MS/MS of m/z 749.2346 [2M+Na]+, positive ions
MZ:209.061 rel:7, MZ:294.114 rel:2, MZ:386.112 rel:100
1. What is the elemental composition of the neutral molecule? C20H17N3O4
2. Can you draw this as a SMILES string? Cc1c(C(=O)N2CCOCC2c2ncon2)oc2c1ccc1ccccc12
3. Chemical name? 4-{3-methylnaphtho[1,2-b]furan-2-carbonyl}-3-(1,2,4-oxadiazol-3-yl)morpholine
4. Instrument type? Bruker timsTOF Pro 2
5. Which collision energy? 40 eV
6. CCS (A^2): 259.8
